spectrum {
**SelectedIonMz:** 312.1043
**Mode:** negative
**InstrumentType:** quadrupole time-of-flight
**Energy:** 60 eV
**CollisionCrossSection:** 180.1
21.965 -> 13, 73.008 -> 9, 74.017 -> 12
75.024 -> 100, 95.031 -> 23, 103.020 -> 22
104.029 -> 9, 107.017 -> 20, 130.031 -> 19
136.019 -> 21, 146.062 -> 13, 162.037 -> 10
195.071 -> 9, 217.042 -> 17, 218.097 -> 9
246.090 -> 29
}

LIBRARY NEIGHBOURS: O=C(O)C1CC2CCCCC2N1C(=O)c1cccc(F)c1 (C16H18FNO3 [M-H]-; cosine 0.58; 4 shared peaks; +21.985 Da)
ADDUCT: [M-H]-
FORMULA: C18H16FNO3
SMILES: Cc1ccc2c(c1)CN(C(=O)c1cc(F)cc(C(=O)O)c1)CC2
